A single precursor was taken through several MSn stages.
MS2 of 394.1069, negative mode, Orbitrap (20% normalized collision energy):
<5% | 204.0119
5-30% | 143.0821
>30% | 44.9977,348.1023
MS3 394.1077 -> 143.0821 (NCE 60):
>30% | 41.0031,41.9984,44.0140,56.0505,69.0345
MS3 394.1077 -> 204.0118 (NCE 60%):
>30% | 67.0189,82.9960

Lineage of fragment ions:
C17H20N3O6S- -(C11H9NO4S)-> C6H11N2O2-
C17H20N3O6S- -(C7H14N2O4)-> C10H6NO2S-
Question: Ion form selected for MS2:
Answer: [M+HCOO]-
Question: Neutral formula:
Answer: C16H19N3O4S
Question: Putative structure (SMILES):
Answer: Cc1oc(-c2cccs2)nc1CC(=O)N1CCC(O)(C(N)=O)CC1
